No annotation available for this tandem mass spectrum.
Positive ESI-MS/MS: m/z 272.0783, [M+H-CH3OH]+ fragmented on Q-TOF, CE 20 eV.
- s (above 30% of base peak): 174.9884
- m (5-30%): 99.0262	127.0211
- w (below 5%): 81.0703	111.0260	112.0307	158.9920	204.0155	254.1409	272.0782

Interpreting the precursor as [M+H-CH3OH]+ gives M = 272.0783 + 31.0189, i.e. 303.0972 Da.
Tolerance 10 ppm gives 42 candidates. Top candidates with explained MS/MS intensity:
C11H15F2N5OS +2.3 ppm, 96%
C9H20F2N3O2PS -3.1 ppm, 96%
C13H21NO3S2 +3.1 ppm, 98%
C7H22N5O2PS2 +6.5 ppm, 99%
C10H19F2NO5S +6.7 ppm, 98%
Tie-break: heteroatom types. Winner C13H21NO3S2 (+3.1 ppm, RDBE 4); runner-up C7H22N5O2PS2 needs more element kinds.
Formulas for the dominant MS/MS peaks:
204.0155 C7H10NO2S2+, loss of C5H8
174.9884 C6H7O2S2+, loss of C6H11N
158.9920 C6H7OS2+, loss of C6H11NO
111.0260 C6H7S+, loss of C6H11NO2S
99.0262 C5H7S+, loss of C7H11NO2S
81.0703 C6H9+, loss of C6H9NO2S2
So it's COC1CCCCC1NS(=O)(=O)c1cc(C)c(C)s1, which fits C13H21NO3S2.
